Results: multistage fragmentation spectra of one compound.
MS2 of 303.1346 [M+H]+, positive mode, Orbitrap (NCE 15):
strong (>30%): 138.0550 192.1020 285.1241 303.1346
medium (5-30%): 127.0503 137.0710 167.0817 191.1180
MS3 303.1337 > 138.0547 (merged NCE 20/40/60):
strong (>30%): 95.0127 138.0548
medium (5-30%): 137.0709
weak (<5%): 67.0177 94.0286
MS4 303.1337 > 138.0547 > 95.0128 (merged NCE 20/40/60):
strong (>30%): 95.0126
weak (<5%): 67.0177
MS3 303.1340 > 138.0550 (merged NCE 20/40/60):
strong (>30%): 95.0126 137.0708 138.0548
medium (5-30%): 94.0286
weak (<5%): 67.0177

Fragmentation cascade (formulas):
C16H19N2O4+ -(C9H11NO2)-> C7H8NO2+ -(C2H5N)-> C5H3O2+
FORMULA	C16H18N2O4
SMILES	Cc1ccc(OCC(=O)NCCNC(=O)c2ccco2)cc1
NAME	N-(2-{[2-(4-methylphenoxy)acetyl]amino}ethyl)-2-furamide
